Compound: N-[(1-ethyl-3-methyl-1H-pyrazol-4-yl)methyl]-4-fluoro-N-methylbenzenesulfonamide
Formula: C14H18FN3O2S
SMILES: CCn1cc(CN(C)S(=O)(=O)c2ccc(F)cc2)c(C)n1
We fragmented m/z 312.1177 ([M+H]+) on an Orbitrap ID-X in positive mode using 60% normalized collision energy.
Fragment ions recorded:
M/Z | I(rel)
68.0491 | 0.50
69.0570 | 0.44
95.0601 | 1.00
113.0395 | 0.46
123.0351 | 0.99
123.0914 | 0.57
124.0992 | 0.53
158.9910 | 0.57
